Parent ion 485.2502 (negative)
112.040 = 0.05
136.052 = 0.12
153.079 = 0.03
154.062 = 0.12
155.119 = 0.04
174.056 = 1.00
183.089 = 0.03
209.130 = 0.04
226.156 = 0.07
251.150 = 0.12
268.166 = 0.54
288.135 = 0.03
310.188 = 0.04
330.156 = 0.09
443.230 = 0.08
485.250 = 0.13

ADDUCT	[M-H]-
CANDIDATE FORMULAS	C23H44ClFO5S (-1.5 ppm), C24H34N6O5 (-3.3 ppm), C27H44ClFS2 (+3.7 ppm); 83 CHNOPSFCl formulas within 5 ppm
FORMULA	C24H34N6O5
SMILES	CC(=O)NC(CC(C)C)C(=O)NC(CCCN=C(N)N)C(=O)Nc1ccc2c(C)cc(=O)oc2c1
NAME	Ac-Leu-Arg-AMC
INSTRUMENT	Orbitrap ID-X
COLLISION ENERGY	30% (normalized)
